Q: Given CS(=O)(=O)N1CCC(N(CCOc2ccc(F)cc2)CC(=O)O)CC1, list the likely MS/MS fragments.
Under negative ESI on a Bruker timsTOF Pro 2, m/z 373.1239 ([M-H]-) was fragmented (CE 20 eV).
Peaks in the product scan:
mz,intensity,formula
111.0253,100,C6H4FO-
217.1017,3,C9H17N2O2S-
261.0922,27,
373.1232,8,C16H22FN2O5S-
Ion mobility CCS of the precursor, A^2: 186.2
